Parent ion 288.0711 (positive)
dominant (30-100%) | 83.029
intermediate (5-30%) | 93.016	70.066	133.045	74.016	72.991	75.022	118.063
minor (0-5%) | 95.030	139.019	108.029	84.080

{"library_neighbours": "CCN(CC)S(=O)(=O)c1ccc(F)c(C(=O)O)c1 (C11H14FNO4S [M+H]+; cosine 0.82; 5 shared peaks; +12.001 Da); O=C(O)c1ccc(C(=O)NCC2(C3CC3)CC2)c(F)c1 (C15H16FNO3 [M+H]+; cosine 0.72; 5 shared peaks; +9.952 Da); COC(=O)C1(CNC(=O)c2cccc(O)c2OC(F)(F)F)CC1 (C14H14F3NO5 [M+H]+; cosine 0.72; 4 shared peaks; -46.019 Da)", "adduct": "[M+H]+", "neutral_mass": "287.0628", "candidate_formulas": "C7H18ClN5OS2 (-1.1 ppm), C9H13ClF3N3O2 (-3.5 ppm), C12H14FNO4S (+3.7 ppm), C9H19Cl2N3OS (+4.3 ppm); 34 CHNOPSFCl formulas within 10 ppm", "formula": "C12H14FNO4S", "fragments": "95.030 C6H4F+, 75.022 C6H3+, 70.066 C4H8N+", "smiles": "C=CCN(CC)S(=O)(=O)c1cc(F)cc(C(=O)O)c1", "instrument": "Bruker timsTOF Pro 2", "collision_energy": "60 eV", "ccs": "159.1"}
